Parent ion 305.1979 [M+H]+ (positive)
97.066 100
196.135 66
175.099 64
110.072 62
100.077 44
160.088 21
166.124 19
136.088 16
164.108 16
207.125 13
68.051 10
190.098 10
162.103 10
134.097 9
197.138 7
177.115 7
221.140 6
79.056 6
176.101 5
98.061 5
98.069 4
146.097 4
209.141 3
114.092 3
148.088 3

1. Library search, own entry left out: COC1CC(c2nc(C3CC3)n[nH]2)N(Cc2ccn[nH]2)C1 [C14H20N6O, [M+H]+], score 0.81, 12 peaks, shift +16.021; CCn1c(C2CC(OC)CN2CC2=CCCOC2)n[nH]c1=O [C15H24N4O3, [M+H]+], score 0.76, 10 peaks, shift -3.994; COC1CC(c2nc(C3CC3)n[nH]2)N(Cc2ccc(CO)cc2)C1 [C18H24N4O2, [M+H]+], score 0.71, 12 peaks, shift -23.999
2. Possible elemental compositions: C16H24N4O2 (+2.3 ppm), C15H29ClN2O2 (-3.7 ppm), C13H28N4O2S (-8.8 ppm); 12 CHNOPSFCl formulas within 10 ppm
3. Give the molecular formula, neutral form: C16H24N4O2
4. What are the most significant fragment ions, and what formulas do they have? 196.135 C11H18NO2+; 175.099 C9H11N4+; 166.124 C10H16NO+; 160.088 C9H10N3+; 136.088 C7H10N3+; 110.072 C5H8N3+; 100.077 C5H10NO+; 97.066 C6H9O+
5. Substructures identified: methoxy; tertiary amine; pyrrolidine
6. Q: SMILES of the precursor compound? COC1CC(c2nc(C3CC3)n[nH]2)N(CC2=CCCOC2)C1
7. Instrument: Bruker timsTOF Pro 2
8. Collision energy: 40 eV
9. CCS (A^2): 173.8
